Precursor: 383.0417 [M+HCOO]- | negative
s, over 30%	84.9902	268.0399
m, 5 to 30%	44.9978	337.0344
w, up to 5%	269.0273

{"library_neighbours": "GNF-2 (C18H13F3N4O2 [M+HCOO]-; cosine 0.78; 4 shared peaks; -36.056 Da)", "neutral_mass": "338.0434", "formula": "C16H10ClF3N2O", "precursor_ion": "C17H11ClF3N2O3-", "class": "Organoheterocyclic compounds > Quinolines and derivatives > Aminoquinolines and derivatives", "smiles": "FC(F)(F)Oc1ccc(Nc2ccc3cccc(Cl)c3n2)cc1", "instrument": "Orbitrap ID-X", "collision_energy": "NCE 60%"}
